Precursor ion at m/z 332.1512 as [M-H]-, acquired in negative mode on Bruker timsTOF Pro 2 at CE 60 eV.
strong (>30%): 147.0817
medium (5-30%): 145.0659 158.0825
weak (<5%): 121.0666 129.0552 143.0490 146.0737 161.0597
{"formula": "C18H23NO5", "smiles": "Cc1cc2c(cc1C)C(C(=O)NCC1(C(=O)O)CCOCC1)CO2", "name": "4-{[(5,6-dimethyl-2,3-dihydro-1-benzofuran-3-yl)formamido]methyl}oxane-4-carboxylic acid"}
